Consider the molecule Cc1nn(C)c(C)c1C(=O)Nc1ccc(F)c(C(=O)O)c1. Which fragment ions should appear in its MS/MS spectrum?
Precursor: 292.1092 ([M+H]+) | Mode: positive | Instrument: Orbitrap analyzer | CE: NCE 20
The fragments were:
137.0710 Th / 1000 = C7H9N2O+
292.1096 Th / 718 = C14H15FN3O3+
111.0917 Th / 199 = C6H11N2+
274.0990 Th / 187 = C14H13FN3O2+
